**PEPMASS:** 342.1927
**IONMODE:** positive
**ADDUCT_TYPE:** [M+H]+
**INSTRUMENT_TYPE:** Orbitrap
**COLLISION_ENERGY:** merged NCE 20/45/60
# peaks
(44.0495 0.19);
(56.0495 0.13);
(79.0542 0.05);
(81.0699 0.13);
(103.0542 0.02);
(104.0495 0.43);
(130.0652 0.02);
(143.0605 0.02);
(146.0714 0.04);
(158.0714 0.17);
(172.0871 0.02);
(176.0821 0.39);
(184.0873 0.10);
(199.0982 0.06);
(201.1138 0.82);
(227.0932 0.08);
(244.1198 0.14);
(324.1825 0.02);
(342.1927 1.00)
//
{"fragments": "244.1198 C12H14N5O+, 201.1138 C11H13N4+, 184.0873 C11H10N3+, 158.0714 C9H8N3+, 104.0495 C7H6N+, 81.0699 C6H9+, 56.0495 C3H6N+, 44.0495 C2H6N+", "formula": "C18H23N5O2", "groups": "alcohol; urea; benzene ring", "smiles": "O=C(NC1CCC(O)CC1)N1CCn2c(nnc2-c2ccccc2)C1"}
